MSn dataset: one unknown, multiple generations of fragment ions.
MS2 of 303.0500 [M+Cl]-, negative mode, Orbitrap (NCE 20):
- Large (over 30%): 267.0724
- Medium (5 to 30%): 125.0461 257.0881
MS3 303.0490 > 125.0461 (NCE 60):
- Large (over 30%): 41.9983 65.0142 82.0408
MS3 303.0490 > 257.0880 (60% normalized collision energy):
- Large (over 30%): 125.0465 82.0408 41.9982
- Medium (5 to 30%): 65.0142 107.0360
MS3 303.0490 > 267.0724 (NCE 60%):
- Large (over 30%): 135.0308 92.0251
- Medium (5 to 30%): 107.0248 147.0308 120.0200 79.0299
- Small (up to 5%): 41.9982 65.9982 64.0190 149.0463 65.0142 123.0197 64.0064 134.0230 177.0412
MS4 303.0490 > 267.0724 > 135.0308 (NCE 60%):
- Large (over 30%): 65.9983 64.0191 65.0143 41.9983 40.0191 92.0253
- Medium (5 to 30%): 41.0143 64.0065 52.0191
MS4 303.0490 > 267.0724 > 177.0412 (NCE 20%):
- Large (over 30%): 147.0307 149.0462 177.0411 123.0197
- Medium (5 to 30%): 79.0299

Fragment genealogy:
C10H12ClN4O5- -(ClH)-> C10H11N4O5- -(C5H8O4)-> C5H3N4O-
C10H12ClN4O5- -(ClH)-> C10H11N4O5- -(C3H6O3)-> C7H5N4O2-
formula: C10H12N4O5
class: Nucleosides, nucleotides, and analogues / Pyrazolo3,4-dpyrimidine glycosides
smiles: C1(CO)OC(n2ncc3c(O)ncnc32)C(O)C1O
